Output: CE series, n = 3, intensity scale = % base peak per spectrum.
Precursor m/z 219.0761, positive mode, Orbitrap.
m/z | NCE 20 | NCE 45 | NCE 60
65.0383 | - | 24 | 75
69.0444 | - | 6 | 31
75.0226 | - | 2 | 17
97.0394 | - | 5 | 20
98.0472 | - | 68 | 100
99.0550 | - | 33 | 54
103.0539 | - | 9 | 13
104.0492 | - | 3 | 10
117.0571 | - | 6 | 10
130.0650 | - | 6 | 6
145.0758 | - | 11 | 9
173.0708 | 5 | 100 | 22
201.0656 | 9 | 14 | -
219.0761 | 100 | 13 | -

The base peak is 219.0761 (C11H11N2O3+) when the collision energy is low and 98.0472 (C4H6N2O+) when it is high.
ADDUCT	[M+H]+
FORMULA	C11H10N2O3
SMILES	OC(=O)c1cccc(Oc2nccn2C)c1
NAME	3-[(1-methyl-1h-imidazol-2-yl)oxy]benzoic acid
